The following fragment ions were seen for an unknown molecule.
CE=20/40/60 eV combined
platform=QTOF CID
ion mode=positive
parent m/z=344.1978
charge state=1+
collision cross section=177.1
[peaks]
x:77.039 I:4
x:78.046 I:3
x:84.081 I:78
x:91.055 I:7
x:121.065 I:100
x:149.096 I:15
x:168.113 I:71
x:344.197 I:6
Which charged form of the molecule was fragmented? [M+H]+
What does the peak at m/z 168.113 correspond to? C8H14N3O+
Diagnostic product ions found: 121.065 = methoxybenzyl; 91.055 = benzyl/tropylium; 84.081 = tetrahydropyridinium (piperidine type); 77.039 = phenyl
Neutral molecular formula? C19H25N3O3
Output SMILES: COc1ccc(CC(C)C(=O)N2CCCCC2c2noc(C)n2)cc1
